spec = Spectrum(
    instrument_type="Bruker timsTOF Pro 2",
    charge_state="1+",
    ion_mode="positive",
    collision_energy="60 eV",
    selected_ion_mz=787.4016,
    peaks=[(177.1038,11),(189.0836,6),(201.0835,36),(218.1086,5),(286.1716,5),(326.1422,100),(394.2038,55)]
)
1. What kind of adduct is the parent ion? [2M+H]+
2. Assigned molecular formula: C22H24FN5O
3. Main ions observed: 394.2038 C22H25FN5O+, 218.1086 C12H13FN3+
4. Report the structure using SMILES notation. n1(C(C)C2CC2)nc(C(=O)N2CCc3c(ncn3-c3ccc(F)cc3)C2)cc1C
